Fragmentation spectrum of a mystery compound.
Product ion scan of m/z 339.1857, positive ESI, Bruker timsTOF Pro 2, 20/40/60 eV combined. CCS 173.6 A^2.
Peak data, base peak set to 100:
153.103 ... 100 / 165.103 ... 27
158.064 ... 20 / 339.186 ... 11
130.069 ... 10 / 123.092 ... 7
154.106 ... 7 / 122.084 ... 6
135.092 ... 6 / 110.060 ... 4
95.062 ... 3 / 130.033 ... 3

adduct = [M+H]+
fragments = 165.103 C9H13N2O+, 158.064 C7H12NOS+, 153.103 C8H13N2O+, 135.092 C8H11N2+, 130.069 C6H12NS+, 123.092 C7H11N2+, 122.084 C7H10N2+, 110.060 C6H8NO+
formula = C16H26N4O2S
rdbe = 6
groups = urea; thioether; piperidine; pyrazole
smiles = CSC1CCN(C(=O)NCC2CCOC2c2ccnn2C)CC1
